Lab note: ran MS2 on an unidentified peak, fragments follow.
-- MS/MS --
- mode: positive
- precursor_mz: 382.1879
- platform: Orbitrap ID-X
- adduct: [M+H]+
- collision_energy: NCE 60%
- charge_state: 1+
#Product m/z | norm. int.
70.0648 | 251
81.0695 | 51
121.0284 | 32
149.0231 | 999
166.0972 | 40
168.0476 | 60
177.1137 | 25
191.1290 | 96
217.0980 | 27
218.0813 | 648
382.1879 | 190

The [M+H]+ assignment implies a neutral mass of 382.1879 - 1.0073 = 381.1806 Da.
The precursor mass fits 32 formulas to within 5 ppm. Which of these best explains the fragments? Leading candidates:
C15H26F3N5OS -1.0 ppm, 99%
C20H23N5O3 +1.4 ppm, 97%
C17H24FN5O4 -1.6 ppm, 97%
Rather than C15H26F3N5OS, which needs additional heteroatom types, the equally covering C20H23N5O3 is selected (+1.4 ppm, RDBE 12).
Sub-formulas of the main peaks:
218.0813 C12H12NO3+, loss of C8H12N4
191.1290 C10H15N4+, loss of C10H9NO3
166.0972 C8H12N3O+, loss of C12H12N2O2
149.0231 C8H5O3+, loss of C12H19N5
121.0284 C7H5O2+, loss of C13H19N5O
81.0695 C6H9+, loss of C14H15N5O3
70.0648 C4H8N+, loss of C16H16N4O3
Fragment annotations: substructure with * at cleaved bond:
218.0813 *CCN(CC*)C(=O)c1ccc2c(c1)OCO2
149.0231 *C(=O)c1ccc2c(c1)OCO2
121.0284 *c1ccc2c(c1)OCO2
Hence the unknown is C1(CC)CN2C=NC(N3CCN(C(=O)c4ccc5c(c4)OCO5)CC3)=CC2=N1, corresponding to C20H23N5O3.
